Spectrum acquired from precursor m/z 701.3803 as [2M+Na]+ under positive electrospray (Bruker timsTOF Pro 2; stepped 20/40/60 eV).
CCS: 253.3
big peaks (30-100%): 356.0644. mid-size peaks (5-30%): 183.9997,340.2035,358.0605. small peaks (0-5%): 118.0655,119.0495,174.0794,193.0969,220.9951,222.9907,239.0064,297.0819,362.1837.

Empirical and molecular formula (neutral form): C20H25N3O2. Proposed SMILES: C1CCCC1c1nnc(CCC(=O)N2CC(C)(C)c3ccccc32)o1.
